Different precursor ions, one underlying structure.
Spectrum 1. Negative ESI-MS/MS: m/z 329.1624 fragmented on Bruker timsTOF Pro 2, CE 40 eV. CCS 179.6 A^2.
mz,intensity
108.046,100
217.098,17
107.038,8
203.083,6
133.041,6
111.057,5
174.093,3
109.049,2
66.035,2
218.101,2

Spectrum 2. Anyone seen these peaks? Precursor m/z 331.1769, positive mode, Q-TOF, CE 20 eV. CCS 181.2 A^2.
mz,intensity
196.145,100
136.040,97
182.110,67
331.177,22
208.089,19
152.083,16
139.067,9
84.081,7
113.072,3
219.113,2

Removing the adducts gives 330.1697 from 329.1624 as [M-H]-, 330.1696 from 331.1769 as [M+H]+.
- What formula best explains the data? C17H22N4O3
- What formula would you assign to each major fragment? from the [M+H]+ precursor, 196.145 C10H18N3O+; 152.083 C7H10N3O+; 136.040 C7H6NO2+; 113.072 C5H9N2O+; 84.081 C5H10N+
- 2D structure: CCn1cc(OC2CCCC2NC(=O)c2ccc(O)nc2C)cn1
